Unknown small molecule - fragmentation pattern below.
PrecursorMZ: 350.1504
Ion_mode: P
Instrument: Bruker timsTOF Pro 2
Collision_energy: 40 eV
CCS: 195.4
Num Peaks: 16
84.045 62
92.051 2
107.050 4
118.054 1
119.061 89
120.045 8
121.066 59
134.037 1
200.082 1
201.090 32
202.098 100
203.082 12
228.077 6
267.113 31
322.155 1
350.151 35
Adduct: [M+H]+
Formula: C20H19N3O3
Name: 2-(4-methoxyphenyl)-N-[4-(4-methyl-6-oxo-1,6-dihydropyrimidin-2-yl)phenyl]acetamide
Smiles: COc1ccc(CC(=O)Nc2ccc(-c3nc(C)cc(=O)[nH]3)cc2)cc1
